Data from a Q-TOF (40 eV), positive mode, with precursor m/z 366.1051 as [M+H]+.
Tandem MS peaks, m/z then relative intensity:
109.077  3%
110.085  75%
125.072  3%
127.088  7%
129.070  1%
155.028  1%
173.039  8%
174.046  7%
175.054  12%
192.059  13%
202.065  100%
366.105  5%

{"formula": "C17H20ClN3O2S", "smiles": "Cc1nn(C)c(C)c1S(=O)(=O)N1CC=C(c2ccccc2Cl)CC1"}
